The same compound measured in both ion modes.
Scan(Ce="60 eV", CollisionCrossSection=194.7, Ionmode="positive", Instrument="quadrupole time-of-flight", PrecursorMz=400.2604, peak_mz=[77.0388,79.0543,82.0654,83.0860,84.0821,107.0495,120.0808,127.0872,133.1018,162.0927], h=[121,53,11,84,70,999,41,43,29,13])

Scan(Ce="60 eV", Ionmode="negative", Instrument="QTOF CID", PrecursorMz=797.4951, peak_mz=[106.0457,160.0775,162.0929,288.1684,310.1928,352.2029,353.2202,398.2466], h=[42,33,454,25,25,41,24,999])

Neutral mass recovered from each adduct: 399.2531 from 400.2604 as [M+H]+, 399.2512 from 797.4951 as [2M-H]-.
1. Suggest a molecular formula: C23H33N3O3
2. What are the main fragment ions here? from the [2M-H]- precursor, 398.2466 C23H32N3O3-, 352.2029 C21H26N3O2-, 162.0929 C10H12NO-, 160.0775 C10H10NO-
3. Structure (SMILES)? O=C(C1CCCCC1)N1CCC(NC(=O)N(Cc2cccc(O)c2)C2CC2)CC1
